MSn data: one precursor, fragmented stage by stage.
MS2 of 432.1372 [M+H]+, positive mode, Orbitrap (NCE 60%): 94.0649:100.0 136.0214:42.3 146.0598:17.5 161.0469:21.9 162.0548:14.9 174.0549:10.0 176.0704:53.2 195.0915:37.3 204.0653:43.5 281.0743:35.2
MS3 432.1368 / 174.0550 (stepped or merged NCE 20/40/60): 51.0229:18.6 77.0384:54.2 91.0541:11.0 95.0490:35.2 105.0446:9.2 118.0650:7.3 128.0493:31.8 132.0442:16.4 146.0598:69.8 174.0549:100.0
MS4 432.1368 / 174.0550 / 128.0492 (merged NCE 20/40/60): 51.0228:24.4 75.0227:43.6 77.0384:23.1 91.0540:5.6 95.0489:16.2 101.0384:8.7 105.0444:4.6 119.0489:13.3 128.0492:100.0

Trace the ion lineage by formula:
C24H22N3O3S+, minus C14H14N2OS gives C10H8NO2+, minus CH2O2 gives C9H6N+
{"formula": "C24H21N3O3S", "smiles": "COc1ccccc1NC(=O)CC1SC(=Nc2ccccc2)N(c2ccccc2)C1=O"}
